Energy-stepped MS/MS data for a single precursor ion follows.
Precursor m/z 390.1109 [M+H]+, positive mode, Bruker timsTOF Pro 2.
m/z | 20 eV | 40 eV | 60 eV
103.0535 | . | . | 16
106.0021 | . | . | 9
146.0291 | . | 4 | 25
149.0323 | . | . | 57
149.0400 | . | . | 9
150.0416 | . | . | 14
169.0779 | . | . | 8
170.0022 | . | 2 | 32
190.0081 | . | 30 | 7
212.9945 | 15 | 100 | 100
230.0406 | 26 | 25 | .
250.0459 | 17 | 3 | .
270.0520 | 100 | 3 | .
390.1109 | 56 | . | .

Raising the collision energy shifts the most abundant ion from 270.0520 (C8H11F3N3O2S+) to 212.9945 (C5H4F3N2O2S+).
{"fragments": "270.0520 C8H11F3N3O2S+, 250.0459 C8H10F2N3O2S+, 212.9945 C5H4F3N2O2S+, 190.0081 C5H5FN3O2S+, 170.0022 C5H4N3O2S+, 149.0323 C5H4F3N2+, 103.0535 C8H7+", "formula": "C16H18F3N3O3S", "name": "2-methyl-4-{[1-methyl-3-(trifluoromethyl)-1H-pyrazol-4-yl]sulfonyl}-5-phenylmorpholine", "smiles": "CC1CN(S(=O)(=O)c2cn(C)nc2C(F)(F)F)C(c2ccccc2)CO1"}
